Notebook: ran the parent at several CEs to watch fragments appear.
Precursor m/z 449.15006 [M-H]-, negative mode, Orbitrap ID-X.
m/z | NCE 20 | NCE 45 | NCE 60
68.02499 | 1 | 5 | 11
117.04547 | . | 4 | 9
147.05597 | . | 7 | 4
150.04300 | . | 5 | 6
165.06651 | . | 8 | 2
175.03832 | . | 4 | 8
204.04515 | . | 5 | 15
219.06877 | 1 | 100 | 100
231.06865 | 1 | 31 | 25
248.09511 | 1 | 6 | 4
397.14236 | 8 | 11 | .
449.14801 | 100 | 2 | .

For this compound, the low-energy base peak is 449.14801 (C23H22ClN6O2-) and the high-energy base peak is 219.06877 (C12H12ClN2-).
Q: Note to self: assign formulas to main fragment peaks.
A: 397.14236 C22H17N6O2-; 231.06865 C13H12ClN2-; 219.06877 C12H12ClN2-; 68.02499 C2H2N3-
Q: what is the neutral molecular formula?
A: C23H23ClN6O2
Q: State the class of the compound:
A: Organoheterocyclic compounds > Azoles > Triazoles
Q: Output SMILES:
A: COc1ccc(-n2nccn2)c(C(=O)N2CCCC2(C)c2nc3c(C)c(Cl)ccc3[nH]2)c1
Q: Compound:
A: Nemorexant
